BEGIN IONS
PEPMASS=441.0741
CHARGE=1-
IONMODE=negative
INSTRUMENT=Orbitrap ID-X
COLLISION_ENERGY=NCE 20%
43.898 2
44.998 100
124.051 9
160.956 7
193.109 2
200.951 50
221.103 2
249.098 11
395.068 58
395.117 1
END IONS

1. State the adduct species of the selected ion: [M+HCOO]-
2. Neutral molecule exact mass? 396.0756
3. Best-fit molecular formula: C17H18Cl2N4O3
4. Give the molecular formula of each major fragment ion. 395.068 C17H17Cl2N4O3-, 249.098 C11H13N4O3-, 200.951 C8H3Cl2O2-
5. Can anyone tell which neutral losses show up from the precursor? CH2O2 (formic acid from the adduct) to 395.068
6. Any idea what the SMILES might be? CC(=O)Nc1cnn(C2CCN(C(=O)COc3ccc(Cl)cc3Cl)C2)c1
